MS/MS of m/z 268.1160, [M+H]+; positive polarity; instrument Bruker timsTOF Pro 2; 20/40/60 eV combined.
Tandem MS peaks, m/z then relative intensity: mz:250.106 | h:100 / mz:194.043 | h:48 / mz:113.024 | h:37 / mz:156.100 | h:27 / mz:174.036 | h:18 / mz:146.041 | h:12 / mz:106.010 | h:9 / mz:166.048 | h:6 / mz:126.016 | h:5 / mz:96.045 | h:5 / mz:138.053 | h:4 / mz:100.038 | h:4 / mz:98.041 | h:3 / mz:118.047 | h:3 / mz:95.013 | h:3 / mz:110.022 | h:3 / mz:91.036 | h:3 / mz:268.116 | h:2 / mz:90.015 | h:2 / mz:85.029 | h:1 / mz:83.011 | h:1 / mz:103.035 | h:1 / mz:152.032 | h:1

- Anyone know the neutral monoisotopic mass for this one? 267.1082
- Elemental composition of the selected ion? C11H17F3NO3+
- Fragment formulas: 250.106 C11H15F3NO2+, 194.043 C7H7F3NO2+, 174.036 C7H6F2NO2+, 156.100 C6H13F3N+, 113.024 C5H5O3+
- Annotate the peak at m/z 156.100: C6H13F3N+
- Precursor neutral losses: H2O (water) to 250.106
- What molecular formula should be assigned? C11H16F3NO3
- Number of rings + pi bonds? 3
- Groups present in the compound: carboxylic acid; amide; trifluoromethyl
- What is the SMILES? C1(C(=O)O)CC1C(=O)N(CCCC)CC(F)(F)F
